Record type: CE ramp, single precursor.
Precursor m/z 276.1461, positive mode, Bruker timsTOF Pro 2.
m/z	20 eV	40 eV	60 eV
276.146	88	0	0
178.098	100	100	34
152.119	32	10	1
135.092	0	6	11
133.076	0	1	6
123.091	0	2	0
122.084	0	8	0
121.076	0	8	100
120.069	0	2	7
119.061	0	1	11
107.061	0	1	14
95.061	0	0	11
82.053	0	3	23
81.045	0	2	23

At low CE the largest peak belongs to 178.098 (C9H12N3O+); by high CE, 121.076 (C7H9N2+) is largest.
Q: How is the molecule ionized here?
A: [M+H]+
Q: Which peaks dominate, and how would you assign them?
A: 178.098 C9H12N3O+; 152.119 C8H14N3+; 135.092 C8H11N2+; 121.076 C7H9N2+; 119.061 C7H7N2+; 107.061 C6H7N2+; 95.061 C5H7N2+; 82.053 C4H6N2+
Q: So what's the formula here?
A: C13H17N5O2
Q: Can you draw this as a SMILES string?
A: Cc1conc1NC(=O)NCC1CCc2nccn2C1
Q: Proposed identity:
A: 1-({5H,6H,7H,8H-imidazo[1,2-a]pyridin-6-yl}methyl)-3-(4-methyl-1,2-oxazol-3-yl)urea
